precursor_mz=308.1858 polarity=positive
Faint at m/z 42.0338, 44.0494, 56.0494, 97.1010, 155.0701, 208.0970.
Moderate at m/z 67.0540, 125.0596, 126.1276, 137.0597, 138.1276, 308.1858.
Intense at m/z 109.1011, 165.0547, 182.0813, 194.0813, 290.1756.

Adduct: [M+H]+
Neutral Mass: 307.1784
Formula: C17H25NO4
Smiles: COc1cccc(OCC(=O)NCC(O)C2CCCCC2)c1
Instrument: Orbitrap ID-X
Collision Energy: NCE 20%
